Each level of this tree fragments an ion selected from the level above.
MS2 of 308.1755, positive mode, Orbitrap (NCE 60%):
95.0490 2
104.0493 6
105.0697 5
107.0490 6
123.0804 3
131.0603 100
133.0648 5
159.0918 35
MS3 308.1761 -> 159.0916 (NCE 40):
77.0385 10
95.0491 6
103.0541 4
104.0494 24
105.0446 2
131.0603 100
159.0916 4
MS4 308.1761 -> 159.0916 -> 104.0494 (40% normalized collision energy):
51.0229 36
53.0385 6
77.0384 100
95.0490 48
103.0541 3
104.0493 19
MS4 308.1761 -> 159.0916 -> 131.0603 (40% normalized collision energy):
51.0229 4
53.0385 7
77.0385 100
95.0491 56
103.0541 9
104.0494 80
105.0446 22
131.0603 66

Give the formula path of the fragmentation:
C19H22N3O+ -(C9H11NO)-> C10H11N2+ -(C3H5N)-> C7H6N+
C19H22N3O+ -(C9H11NO)-> C10H11N2+ -(C2H4)-> C8H7N2+
{"adduct": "[M+H]+", "formula": "C19H21N3O", "smiles": "CCn1nc(CNC(=O)c2cc(C)cc(C)c2)c2ccccc21"}
